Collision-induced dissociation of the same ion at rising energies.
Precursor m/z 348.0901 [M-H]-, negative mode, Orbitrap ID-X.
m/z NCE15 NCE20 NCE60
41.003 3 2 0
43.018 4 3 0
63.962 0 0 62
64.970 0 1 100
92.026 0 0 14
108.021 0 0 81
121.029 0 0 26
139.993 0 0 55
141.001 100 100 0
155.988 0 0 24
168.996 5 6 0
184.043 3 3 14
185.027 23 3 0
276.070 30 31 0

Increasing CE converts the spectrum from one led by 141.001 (C6H5O2S-) to one led by 64.970 (HO2S-).
Formula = C17H19NO5S
Name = 5-[benzyl(methyl)sulfamoyl]-2-ethoxybenzoic acid
Smiles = CCOc1ccc(S(=O)(=O)N(C)Cc2ccccc2)cc1C(=O)O
